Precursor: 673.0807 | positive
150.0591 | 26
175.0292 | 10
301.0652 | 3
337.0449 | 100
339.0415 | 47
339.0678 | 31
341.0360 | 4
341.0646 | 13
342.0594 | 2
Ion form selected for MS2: [2M+H]+. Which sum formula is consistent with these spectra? C12H17ClN2O3S2. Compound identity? 3-[2-(5-chlorothiophen-2-yl)ethyl]-1-(1,1-dioxo-1lambda6-thian-3-yl)urea. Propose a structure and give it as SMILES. O=C(NCCc1ccc(Cl)s1)NC1CCCS(=O)(=O)C1. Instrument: Bruker timsTOF Pro 2. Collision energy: 20 eV. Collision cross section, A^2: 240.6.
